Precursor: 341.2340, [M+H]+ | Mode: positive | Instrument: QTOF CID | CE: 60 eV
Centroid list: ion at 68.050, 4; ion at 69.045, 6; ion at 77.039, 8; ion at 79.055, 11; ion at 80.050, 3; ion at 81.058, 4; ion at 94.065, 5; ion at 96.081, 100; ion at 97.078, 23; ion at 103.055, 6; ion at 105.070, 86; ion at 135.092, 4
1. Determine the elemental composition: C20H28N4O
2. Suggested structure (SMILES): CCn1ccnc1C1CCCCN1CC(=O)NCc1ccc(C)cc1
3. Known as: 2-[2-(1-ethyl-1H-imidazol-2-yl)piperidin-1-yl]-N-[(4-methylphenyl)methyl]acetamide
